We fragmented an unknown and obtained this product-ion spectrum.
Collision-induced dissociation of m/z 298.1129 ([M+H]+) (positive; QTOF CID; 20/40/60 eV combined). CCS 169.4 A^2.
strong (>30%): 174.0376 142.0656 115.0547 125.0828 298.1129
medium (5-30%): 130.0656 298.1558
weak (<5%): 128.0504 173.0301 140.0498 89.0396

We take [M+H]+, so the intact neutral weighs 298.1129 - 1.0073 = 297.1056 Da.
Against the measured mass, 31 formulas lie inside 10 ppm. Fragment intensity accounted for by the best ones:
C12H16FN5OS -1.1 ppm, 99%
C15H15N5S +2.7 ppm, 98%
C14H20ClN3S -3.4 ppm, 86%
C14H19NO4S +7.2 ppm, 86%
C12H19N5S2 -8.6 ppm, 97%
Fragment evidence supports C15H15N5S and C12H16FN5OS equally; accepted formula C15H15N5S at +2.7 ppm with RDBE 11.
Assigned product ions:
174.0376 C10H8NS+, loss of C5H8N4
173.0301 C10H7NS+, loss of C5H9N4
142.0656 C10H8N+, loss of C5H8N4S
130.0656 C9H8N+, loss of C6H8N4S
128.0504 C9H6N+, loss of C6H10N4S
125.0828 C5H9N4+, loss of C10H7NS
Taken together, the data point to 4-cyclopropyl-5-{[(quinolin-3-yl)methyl]sulfanyl}-4H-1,2,4-triazol-3-amine (C15H15N5S; Nc1nnc(SCc2cnc3ccccc3c2)n1C1CC1).
